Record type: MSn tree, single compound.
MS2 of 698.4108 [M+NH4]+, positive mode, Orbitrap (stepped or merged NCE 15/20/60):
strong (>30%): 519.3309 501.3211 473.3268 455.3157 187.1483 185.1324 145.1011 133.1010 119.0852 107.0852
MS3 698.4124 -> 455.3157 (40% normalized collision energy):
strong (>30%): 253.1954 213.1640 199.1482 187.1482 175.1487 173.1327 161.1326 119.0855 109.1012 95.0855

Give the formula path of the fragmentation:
C36H60NO12+ -(C7H17NO8)-> C29H43O4+
Neutral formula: C36H56O12. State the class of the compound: Prenol lipids / Triterpenoids. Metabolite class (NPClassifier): Terpenoids; Triterpenoids. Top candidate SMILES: CC1(C)CCC2(C(=O)OC3OC(CO)C(O)C(O)C3O)CCC3(C)C(=CCC4C5(C)CC(O)C(O)C(C)(C(=O)O)C5CCC43C)C2C1O. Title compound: Bartogenic acid 28-O-b-D-glucopyranosyl.
